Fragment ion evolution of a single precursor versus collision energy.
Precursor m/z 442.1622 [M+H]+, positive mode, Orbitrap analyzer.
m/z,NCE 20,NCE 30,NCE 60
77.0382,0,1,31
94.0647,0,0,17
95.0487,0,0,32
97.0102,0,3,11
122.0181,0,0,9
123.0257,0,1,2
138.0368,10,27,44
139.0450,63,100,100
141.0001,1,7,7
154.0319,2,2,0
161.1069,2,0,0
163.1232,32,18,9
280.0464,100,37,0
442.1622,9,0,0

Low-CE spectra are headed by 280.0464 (C13H14NO2S2+); high-CE spectra are headed by 139.0450 (C7H9NS+).
Neutral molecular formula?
C23H27N3O2S2
Canonical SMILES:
CC(NS(=O)(=O)c1ccccc1)C(c1cccs1)N1CCN(c2ccccc2)CC1
